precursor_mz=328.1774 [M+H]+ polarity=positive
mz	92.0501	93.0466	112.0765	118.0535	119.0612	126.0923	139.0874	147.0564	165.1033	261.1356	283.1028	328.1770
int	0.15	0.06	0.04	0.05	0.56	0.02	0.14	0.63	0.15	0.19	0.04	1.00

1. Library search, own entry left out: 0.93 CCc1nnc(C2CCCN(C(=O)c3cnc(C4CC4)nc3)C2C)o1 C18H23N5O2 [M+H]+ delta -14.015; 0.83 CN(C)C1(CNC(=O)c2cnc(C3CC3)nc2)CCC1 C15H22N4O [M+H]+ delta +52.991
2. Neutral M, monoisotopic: 327.1695
3. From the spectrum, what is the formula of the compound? C17H21N5O2
4. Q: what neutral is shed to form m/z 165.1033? C8H9N3O
5. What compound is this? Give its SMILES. Cc1nnc(C2CCCN(C(=O)c3cnc(C4CC4)nc3)C2C)o1
6. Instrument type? Bruker timsTOF Pro 2
7. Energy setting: stepped 20/40/60 eV
8. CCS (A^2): 181.5
